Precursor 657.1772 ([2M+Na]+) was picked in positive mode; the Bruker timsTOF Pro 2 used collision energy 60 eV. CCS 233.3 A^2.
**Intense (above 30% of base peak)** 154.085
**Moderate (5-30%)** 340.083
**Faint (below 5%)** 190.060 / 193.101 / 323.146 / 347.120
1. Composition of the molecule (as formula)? C13H19NO6S
2. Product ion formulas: 340.083 C13H19NNaO6S+; 154.085 C6H13NNaO2+
3. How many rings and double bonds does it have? 5
4. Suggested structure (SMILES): COc1cccc(O)c1S(=O)(=O)N1CC(OC)C(OC)C1
